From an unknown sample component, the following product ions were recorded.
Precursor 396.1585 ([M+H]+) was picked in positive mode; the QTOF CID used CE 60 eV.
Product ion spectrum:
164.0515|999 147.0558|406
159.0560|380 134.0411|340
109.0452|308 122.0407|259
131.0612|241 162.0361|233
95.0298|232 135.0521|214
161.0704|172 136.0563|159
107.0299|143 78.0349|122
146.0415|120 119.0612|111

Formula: C19H18FN7O2
Smiles: NC(=O)c1cccnc1N1CCN(C(=O)c2cn(-c3ccc(F)cc3)nn2)CC1
